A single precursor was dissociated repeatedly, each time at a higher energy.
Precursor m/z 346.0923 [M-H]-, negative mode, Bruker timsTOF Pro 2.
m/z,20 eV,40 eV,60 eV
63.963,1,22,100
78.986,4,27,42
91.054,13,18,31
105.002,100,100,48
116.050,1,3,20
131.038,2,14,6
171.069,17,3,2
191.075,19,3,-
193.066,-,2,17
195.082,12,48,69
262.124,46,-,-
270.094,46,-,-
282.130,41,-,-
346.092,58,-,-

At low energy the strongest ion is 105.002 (C3H5O2S-), but at high energy 63.963 (O2S-) outgrows it.
{"fragments": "282.130 C18H17FNO-; 262.124 C18H16NO-; 171.069 C11H9NO-; 131.038 C8H5NO-; 116.050 C8H6N-; 105.002 C3H5O2S-; 91.054 C7H7-; 78.986 CH3O2S-", "formula": "C18H18FNO3S", "smiles": "O=C(NC(Cc1ccccc1)c1ccccc1F)C1CCS1(=O)=O"}
